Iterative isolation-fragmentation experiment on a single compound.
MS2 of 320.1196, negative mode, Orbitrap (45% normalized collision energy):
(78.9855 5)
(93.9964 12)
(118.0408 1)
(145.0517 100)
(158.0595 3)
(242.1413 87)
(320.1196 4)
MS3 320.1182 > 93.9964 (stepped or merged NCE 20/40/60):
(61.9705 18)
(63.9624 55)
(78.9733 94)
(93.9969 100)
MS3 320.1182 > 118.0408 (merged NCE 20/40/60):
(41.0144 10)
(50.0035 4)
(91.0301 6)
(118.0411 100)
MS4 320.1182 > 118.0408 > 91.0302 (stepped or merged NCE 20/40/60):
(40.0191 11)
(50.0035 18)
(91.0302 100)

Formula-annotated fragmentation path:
C14H18N5O2S- -(C13H14N4)-> CH4NO2S-
- Which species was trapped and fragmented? [M-H]-
- Which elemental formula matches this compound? C14H19N5O2S
- Translate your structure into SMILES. n1cnc2cnccc2c1NCC1CCN(S(C)(=O)=O)CC1
